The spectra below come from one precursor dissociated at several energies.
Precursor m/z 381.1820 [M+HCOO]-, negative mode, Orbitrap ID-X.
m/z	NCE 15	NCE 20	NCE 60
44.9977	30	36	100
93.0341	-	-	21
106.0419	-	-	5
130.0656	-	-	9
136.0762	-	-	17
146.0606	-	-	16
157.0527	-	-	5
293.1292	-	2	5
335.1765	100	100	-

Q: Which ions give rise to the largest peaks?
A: 335.1765 C21H23N2O2-; 146.0606 C9H8NO-; 136.0762 C8H10NO-; 93.0341 C6H5O-
Q: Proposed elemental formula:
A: C21H24N2O2
Q: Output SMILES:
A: c1c(CN(C)C(=O)Cc2c[nH]c3ccccc23)cccc1OC(C)C
